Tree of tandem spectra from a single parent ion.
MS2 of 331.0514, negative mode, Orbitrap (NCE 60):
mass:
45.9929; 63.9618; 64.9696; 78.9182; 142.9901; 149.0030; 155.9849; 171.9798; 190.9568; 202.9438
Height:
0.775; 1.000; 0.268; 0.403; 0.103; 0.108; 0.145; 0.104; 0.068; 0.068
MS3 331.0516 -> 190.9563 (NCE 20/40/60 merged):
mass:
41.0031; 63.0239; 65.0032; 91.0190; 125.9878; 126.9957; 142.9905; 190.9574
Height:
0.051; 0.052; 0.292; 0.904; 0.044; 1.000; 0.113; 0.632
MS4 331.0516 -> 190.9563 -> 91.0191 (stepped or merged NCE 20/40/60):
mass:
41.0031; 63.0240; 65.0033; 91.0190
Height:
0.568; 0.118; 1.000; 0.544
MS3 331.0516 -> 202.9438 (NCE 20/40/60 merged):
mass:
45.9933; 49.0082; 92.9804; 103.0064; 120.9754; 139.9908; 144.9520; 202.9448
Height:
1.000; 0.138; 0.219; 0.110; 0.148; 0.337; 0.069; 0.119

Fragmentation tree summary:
C13H16ClN2O4S- -(C7H14NO)-> C6H2ClNO3S-
Adduct	[M-H]-
Formula	C13H17ClN2O4S
Smiles	CC1CCC(NS(=O)(=O)c2ccc(Cl)c([N+](=O)[O-])c2)CC1
